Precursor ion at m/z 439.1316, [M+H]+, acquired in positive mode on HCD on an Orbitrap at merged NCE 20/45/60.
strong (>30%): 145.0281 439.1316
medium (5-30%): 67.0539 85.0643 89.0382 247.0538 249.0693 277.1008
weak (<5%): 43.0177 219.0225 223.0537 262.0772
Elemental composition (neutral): C23H22N2O5S. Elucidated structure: COc1ccc(OC)c2sc(N(CC3CCCO3)C(=O)c3cc4ccccc4o3)nc12.
